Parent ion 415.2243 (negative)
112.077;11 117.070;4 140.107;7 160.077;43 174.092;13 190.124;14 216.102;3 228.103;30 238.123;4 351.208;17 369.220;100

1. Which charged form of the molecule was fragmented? [M+HCOO]-
2. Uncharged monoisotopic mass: 370.2256
3. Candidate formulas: C22H30N2O3 (+1.2 ppm), C16H36Cl2N4O (-1.4 ppm), C17H31ClN6O (+3.5 ppm); 43 CHNOPSFCl formulas within 10 ppm
4. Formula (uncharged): C22H30N2O3
5. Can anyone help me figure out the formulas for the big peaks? 369.220 C22H29N2O3-; 351.208 C22H27N2O2-; 228.103 C14H14NO2-; 190.124 C12H16NO-; 160.077 C10H10NO-
6. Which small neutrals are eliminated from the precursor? CH2O2 (formic acid from the adduct) to 369.220
7. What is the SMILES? C=CC(C)(C)C(=O)N1CCC(O)(CNC(=O)c2cccc3c2CCC3)CC1
8. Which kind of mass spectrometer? Bruker timsTOF Pro 2
9. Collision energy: 40 eV
10. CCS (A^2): 209.8
